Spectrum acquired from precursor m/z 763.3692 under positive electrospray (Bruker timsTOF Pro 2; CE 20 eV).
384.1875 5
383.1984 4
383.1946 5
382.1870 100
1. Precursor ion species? [2M+H]+
2. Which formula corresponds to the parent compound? C20H23N5O3
